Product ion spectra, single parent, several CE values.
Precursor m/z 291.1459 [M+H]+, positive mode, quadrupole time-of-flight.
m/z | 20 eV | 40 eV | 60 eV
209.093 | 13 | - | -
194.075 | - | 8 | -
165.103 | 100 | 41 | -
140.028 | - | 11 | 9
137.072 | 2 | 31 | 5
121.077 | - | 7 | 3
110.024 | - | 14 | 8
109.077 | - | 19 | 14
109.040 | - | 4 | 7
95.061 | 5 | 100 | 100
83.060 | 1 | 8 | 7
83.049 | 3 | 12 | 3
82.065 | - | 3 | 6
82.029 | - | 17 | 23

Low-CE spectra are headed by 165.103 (C9H13N2O+); high-CE spectra are headed by 95.061 (C5H7N2+).
fragments: 209.093 C10H13N2O3+, 165.103 C9H13N2O+, 137.072 C7H9N2O+, 110.024 C5H4NO2+, 109.077 C6H9N2+, 95.061 C5H7N2+, 83.049 C5H7O+, 82.029 C4H4NO+
formula: C14H18N4O3
smiles: Cc1cc(C(=O)NC2CCCOC2c2cnn(C)c2)on1
